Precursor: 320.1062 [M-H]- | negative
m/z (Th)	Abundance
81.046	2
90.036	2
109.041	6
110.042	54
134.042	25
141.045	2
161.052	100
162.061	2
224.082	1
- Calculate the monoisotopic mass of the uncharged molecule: 321.1125
- So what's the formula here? C15H16FN3O4
- Note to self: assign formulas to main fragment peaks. 161.052 C9H6FN2-
- Proposed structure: COCC(C)(NC(=O)c1ccn(-c2cccc(F)c2)n1)C(=O)O
- Proper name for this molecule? 2-{[1-(3-fluorophenyl)-1H-pyrazol-3-yl]formamido}-3-methoxy-2-methylpropanoic acid
- MS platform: Bruker timsTOF Pro 2
- Energy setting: 40 eV
- CCS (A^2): 182.0
